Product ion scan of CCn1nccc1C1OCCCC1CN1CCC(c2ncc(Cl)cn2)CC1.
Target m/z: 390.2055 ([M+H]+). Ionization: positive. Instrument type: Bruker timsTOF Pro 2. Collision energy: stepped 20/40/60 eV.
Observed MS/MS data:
[125.0711,2]  [132.0684,4]  [152.0142,8]  [166.0294,2]  [167.0376,100]
[181.0532,7]  [210.0797,87]  [390.2065,89]
